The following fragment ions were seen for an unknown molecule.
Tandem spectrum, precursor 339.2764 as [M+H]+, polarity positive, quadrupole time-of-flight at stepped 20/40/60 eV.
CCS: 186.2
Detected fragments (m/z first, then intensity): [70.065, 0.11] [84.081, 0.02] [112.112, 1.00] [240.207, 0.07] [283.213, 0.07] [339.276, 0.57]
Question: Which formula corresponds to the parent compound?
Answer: C18H34N4O2
Question: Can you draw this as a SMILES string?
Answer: CCCN1CCCC1C(=O)NC1CCN(C(=O)NC(C)(C)C)CC1
